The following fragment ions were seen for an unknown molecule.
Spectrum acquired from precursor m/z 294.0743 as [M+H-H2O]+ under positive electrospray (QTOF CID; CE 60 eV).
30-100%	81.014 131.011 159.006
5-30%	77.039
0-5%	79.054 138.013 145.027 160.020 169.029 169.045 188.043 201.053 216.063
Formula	C15H12F3NO3
Smiles	Fc1c(F)ccc(F)c1C(=O)Nc1ccc(OC)c(CO)c1
